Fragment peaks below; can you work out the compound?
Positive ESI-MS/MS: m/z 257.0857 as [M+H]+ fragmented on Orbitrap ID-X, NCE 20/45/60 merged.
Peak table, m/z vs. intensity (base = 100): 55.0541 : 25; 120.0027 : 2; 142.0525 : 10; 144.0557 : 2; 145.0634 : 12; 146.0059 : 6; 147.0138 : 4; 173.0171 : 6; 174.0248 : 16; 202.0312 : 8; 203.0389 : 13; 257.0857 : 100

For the [M+H]+ case the neutral comes to 257.0857 - 1.0073 = 256.0784 Da.
5 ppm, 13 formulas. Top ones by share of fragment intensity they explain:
C7H11F3N4O3 +0.4 ppm, 75%
C13H12N4S +0.6 ppm, 100%
C8H15F2N2O3P -1.6 ppm, 45%
C10H13FN4OS -3.9 ppm, 74%
C10H10F2N4O2 +4.8 ppm, 47%
C13H12N4S (+0.6 ppm, RDBE 10) gives the best fit to the product ions.
Fragment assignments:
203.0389 C9H7N4S+, loss of C4H6
202.0312 C9H6N4S+, loss of C4H7
55.0541 C4H7+, loss of C9H6N4S
Identified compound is Rbin-1; C13H12N4S; C=C(C)CSc1nnc2c(n1)[nH]c1ccccc12
